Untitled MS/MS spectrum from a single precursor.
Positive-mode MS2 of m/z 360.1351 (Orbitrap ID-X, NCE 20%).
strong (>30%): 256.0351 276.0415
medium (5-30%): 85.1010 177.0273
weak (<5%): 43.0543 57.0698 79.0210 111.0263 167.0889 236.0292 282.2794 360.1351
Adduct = [M+H]+
Precursor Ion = C16H21F3N3OS+
Fragments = 276.0415 C10H9F3N3OS+, 256.0351 C10H8F2N3OS+, 177.0273 C6H4F3N2O+, 167.0889 C10H15S+, 85.1010 C6H13+
Formula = C16H20F3N3OS
Rdbe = 7
Smiles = CC(C)CC(C)c1sccc1NC(=O)c1cn(C)nc1C(F)(F)F
Name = Penthiopyrad
